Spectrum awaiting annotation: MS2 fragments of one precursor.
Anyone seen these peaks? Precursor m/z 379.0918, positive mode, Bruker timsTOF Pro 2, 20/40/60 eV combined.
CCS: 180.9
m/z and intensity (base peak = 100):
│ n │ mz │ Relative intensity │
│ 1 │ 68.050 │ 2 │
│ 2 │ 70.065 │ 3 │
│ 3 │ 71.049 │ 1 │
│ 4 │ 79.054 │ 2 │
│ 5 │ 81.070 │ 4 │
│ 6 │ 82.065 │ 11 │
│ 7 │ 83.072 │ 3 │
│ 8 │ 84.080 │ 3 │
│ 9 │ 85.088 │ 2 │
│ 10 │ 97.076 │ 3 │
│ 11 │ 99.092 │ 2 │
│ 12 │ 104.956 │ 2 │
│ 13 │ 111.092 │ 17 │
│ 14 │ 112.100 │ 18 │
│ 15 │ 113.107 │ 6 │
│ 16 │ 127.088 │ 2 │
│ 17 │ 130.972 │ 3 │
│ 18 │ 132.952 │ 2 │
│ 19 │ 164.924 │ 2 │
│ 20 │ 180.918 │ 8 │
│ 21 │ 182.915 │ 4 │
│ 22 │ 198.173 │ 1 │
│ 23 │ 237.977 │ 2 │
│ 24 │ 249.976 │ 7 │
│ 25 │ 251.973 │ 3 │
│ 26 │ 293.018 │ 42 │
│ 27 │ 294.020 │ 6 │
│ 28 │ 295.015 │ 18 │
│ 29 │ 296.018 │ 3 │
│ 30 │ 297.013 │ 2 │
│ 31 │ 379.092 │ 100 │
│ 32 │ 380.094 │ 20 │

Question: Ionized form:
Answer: [M+H]+
Question: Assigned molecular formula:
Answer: C15H23ClN2O3S2
Question: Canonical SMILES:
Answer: O=S(=O)(c1ccc(Cl)s1)N1CCCN(CCC2CCCO2)CC1
